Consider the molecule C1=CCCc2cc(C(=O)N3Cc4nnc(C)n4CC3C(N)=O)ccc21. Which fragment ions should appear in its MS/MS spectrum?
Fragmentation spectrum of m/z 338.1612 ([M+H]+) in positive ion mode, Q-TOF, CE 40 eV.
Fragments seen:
96.056 2 C4H6N3+
127.056 4 C10H7+
128.063 12 C10H8+
129.071 18 C10H9+
157.066 100 C11H9O+
198.092 3 C13H12NO+
CCS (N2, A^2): 185.2
